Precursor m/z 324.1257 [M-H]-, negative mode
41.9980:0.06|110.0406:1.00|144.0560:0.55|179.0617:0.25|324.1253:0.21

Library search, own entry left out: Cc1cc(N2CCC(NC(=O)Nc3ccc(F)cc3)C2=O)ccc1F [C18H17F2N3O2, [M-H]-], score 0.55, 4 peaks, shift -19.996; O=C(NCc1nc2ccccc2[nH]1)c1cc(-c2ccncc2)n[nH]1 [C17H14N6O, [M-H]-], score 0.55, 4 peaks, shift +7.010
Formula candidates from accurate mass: C16H20FNO5 (+1.3 ppm), C9H17F6N5O (-2.3 ppm), C17H16FN5O (-2.8 ppm); 21 CHNOPSFCl formulas within 5 ppm
Which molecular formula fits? C17H16FN5O
Formula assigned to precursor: C17H15FN5O-
Top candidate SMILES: Fc1ccc(NC(=O)NCCn2ccc(-c3ccccn3)n2)cc1
Instrument: Orbitrap ID-X
CE: 15% (normalized)
